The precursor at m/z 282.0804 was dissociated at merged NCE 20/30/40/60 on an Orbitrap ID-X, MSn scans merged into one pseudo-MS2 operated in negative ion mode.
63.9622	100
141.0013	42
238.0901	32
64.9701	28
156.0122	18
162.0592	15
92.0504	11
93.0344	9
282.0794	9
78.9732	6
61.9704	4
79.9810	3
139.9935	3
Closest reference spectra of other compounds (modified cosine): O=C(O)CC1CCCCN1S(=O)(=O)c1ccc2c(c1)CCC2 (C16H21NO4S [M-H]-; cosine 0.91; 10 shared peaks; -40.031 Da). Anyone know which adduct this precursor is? [M-H]-. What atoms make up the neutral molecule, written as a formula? C13H17NO4S. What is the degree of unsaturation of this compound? 6. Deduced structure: CC1CCCN(S(=O)(=O)c2ccc(C(=O)O)cc2)C1.
